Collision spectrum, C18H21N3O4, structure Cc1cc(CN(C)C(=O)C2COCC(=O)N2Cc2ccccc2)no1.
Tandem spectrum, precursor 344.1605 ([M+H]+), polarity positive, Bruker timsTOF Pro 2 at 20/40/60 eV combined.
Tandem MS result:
Tall (30-100%):
91.0544 [C7H7+]
Medium (5-30%):
127.0869 [C6H11N2O+], 190.0867 [C11H12NO2+], 344.1607 [C18H22N3O4+]
CCS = 176.6
